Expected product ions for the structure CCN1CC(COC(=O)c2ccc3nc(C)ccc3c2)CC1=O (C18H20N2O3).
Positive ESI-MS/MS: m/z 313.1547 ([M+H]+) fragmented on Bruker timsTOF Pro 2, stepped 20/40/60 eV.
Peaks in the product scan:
Mz = [77.0386,103.0546,115.0545,126.0918,128.0498,142.0655,144.0812,170.0607,188.0713,313.1552];
height = [30,40,120,52,75,256,283,719,893,1000];
Collision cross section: 173.7
